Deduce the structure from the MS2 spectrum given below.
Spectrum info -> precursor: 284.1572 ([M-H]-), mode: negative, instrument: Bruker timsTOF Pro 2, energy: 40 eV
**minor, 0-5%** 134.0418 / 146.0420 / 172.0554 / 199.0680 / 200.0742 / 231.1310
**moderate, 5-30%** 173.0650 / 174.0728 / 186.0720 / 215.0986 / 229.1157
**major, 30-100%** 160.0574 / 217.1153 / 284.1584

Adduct [M-H]- -> M = 284.1572 + 1.0073 = 285.1645 Da
How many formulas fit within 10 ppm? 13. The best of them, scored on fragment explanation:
C17H20FN3 +1.2 ppm, 100%
C7H18F3N9 +2.6 ppm, 95%
C9H24FN5O2S +3.5 ppm, 97%
C12H23N5OS +7.5 ppm, 50%
C10H25FN3O3P +9.5 ppm, 41%
Top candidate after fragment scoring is C17H20FN3 at +1.2 ppm with RDBE 9.
MS2 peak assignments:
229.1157 C14H14FN2-, loss of C3H5N
217.1153 C13H14FN2-, loss of C4H5N
215.0986 C13H12FN2-, loss of C4H7N
186.0720 C12H9FN-, loss of C5H10N2
174.0728 C11H9FN-, loss of C6H10N2
173.0650 C11H8FN-, loss of C6H11N2
160.0574 C10H7FN-, loss of C7H12N2
Interpreted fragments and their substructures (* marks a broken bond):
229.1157 *CN1CCC(c2c[nH]c3cc(F)ccc23)CC1
217.1153 *N1CCC(c2c[nH]c3cc(F)ccc23)CC1
215.0986 *N1CCC(c2c[nH]c3cc(F)ccc23)CC1
Conclusion: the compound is N#CCCCN1CCC(c2c[nH]c3cc(F)ccc23)CC1, formula C17H20FN3.
